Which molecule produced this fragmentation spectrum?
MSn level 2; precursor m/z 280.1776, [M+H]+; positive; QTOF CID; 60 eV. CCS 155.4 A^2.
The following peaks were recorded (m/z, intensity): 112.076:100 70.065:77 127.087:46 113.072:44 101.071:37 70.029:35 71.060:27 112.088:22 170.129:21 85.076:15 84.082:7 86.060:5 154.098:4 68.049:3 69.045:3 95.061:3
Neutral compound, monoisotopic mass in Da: 279.1695. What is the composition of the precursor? C13H22N5O2+. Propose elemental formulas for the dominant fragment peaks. 127.087 C6H11N2O+, 113.072 C5H9N2O+, 112.076 C6H10NO+, 101.071 C4H9N2O+, 70.065 C4H8N+. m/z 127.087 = C6H11N2O+. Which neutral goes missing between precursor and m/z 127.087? C7H11N3O. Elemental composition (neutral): C13H21N5O2. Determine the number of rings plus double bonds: 6. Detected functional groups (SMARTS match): amide, urea, piperazine, imidazole. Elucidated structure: C(C)(Cn1ccnc1)NC(=O)N1CCN(C(C)=O)CC1.
